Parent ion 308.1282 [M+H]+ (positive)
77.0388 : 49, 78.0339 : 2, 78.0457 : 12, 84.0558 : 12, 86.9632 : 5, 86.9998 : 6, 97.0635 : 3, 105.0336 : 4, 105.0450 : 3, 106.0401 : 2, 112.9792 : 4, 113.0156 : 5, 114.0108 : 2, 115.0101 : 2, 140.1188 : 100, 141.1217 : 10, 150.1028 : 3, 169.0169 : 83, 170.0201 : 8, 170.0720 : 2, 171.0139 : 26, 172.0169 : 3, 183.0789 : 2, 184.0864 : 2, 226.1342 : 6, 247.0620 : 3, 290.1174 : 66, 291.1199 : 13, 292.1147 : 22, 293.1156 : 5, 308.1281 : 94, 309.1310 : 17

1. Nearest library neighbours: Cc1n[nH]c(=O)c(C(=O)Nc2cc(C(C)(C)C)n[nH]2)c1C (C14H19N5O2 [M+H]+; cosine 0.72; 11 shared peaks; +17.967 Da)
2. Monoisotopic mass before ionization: 307.1200
3. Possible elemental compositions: C14H18ClN5O (+3.0 ppm), C9H18FN7O2S (-5.7 ppm), C8H19F2N3O7 (+5.9 ppm); 37 CHNOPSFCl formulas within 10 ppm
4. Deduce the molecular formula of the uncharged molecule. C14H18ClN5O
5. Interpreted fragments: 290.1174 C14H17ClN5+, 169.0169 C7H6ClN2O+, 140.1188 C7H14N3+, 84.0558 C3H6N3+
6. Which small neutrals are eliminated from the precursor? H2O (water) to 290.1174
7. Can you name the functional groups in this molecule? amide; pyrazole; aryl chloride
8. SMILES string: CCCCc1cc(NC(=O)c2[nH]nc(C3CC3)c2Cl)[nH]n1
9. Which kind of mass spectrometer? Bruker timsTOF Pro 2
10. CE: 20/40/60 eV combined
11. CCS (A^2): 179.3
